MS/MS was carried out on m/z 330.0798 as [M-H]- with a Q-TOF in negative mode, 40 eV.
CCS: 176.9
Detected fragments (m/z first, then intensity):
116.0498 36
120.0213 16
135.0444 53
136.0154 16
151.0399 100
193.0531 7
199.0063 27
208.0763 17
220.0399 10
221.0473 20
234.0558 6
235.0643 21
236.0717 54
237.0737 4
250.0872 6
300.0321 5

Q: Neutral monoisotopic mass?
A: 331.0878
Q: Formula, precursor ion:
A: C17H16NO4S-
Q: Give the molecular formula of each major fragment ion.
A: 300.0321 C15H10NO4S-, 199.0063 C8H7O4S-, 135.0444 C8H7O2-, 116.0498 C8H6N-
Q: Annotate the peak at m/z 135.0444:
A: C8H7O2-
Q: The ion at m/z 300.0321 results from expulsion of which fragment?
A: C2H6
Q: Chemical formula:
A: C17H17NO4S
Q: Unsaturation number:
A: 10
Q: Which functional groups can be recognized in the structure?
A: methoxy; nitrile; benzene ring
Q: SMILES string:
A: c1cc(C#N)ccc1CS(=O)(=O)c1cc(OC)c(OC)cc1C
Q: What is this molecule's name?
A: 4-[(4,5-dimethoxy-2-methylbenzenesulfonyl)methyl]benzonitrile
